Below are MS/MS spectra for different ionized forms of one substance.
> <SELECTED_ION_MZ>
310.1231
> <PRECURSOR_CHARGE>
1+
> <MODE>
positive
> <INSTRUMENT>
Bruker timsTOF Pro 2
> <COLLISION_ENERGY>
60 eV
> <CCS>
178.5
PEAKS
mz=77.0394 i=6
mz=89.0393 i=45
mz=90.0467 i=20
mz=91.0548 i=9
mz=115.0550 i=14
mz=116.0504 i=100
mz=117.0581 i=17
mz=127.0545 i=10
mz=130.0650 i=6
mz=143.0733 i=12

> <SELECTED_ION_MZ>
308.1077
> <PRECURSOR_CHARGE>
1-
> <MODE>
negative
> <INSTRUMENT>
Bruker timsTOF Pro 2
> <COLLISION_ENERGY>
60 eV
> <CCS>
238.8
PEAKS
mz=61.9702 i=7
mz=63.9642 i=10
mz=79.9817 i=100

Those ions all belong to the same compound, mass 309.1158 from 310.1231 as [M+H]+; 309.1150 from 308.1077 as [M-H]-.
- What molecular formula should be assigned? C14H19N3O3S
- Which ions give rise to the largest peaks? from the [M-H]- precursor, 79.9817 H2NO2S-; 63.9642 O2S-; 61.9702 NOS-
- Give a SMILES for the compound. C1CC1N(Cc1ccc(C(=O)NC2CC2)cc1)S(N)(=O)=O
